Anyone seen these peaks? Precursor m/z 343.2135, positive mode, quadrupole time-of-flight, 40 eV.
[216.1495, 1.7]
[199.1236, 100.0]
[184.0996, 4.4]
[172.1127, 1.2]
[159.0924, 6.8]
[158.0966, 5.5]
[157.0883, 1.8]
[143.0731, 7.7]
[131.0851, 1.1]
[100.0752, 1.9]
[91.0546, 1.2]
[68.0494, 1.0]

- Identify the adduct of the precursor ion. [M+H]+
- Mass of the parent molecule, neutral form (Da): 342.2056
- Formula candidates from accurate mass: C19H26N4O2 (+1.9 ppm), C17H25F3N4 (+9.0 ppm), C19H31FO2S (+9.8 ppm); 35 CHNOPSFCl formulas within 10 ppm
- Give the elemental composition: C19H26N4O2
- Fragmentation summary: 199.1236 C13H15N2+, 159.0924 C10H11N2+, 143.0731 C10H9N+
- Proper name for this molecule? (2R,4S)-N-{1-[4-(3,5-dimethyl-1H-pyrazol-1-yl)phenyl]ethyl}-4-methoxypyrrolidine-2-carboxamide
- Output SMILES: COC1CNC(C(=O)NC(C)c2ccc(-n3nc(C)cc3C)cc2)C1
